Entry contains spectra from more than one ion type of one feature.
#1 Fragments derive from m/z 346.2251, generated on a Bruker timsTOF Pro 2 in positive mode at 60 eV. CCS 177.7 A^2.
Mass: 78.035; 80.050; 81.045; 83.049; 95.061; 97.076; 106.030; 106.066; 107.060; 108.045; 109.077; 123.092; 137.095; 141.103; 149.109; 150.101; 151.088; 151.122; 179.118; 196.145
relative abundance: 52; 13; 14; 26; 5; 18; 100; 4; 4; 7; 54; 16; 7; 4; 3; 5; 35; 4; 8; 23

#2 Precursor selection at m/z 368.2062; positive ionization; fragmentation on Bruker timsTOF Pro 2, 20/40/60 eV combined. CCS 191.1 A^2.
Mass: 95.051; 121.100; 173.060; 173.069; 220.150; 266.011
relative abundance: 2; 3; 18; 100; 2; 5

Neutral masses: 345.2178 from 346.2251 as [M+H]+; 345.2170 from 368.2062 as [M+Na]+.
Q: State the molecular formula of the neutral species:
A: C18H27N5O2
Q: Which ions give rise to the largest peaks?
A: from the [M+H]+ precursor, 151.088 C8H11N2O+, 109.077 C6H9N2+, 106.030 C6H4NO+, 83.049 C5H7O+, 78.035 C5H4N+
Q: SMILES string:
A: CCn1cc(C2OCCCC2NCc2ccc(C(=O)N(C)C)[nH]2)cn1
